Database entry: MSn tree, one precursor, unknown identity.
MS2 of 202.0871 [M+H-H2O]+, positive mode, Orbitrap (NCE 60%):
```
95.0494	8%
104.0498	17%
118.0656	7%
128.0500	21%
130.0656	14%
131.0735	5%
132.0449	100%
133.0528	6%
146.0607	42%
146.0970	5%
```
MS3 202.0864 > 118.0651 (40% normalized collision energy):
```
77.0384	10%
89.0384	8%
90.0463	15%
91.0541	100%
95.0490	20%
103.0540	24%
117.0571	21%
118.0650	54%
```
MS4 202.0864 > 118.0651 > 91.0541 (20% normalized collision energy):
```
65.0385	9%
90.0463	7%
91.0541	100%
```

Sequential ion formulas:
C12H12NO2+ -(C4H4O2)-> C8H8N+ -(CHN)-> C7H7+
1. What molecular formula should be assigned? C12H13NO3
2. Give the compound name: 3-(2-oxo-1,2,3,4-tetrahydroquinolin-3-yl)propanoic acid
3. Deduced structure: C1c2ccccc2NC(=O)C1CCC(=O)O
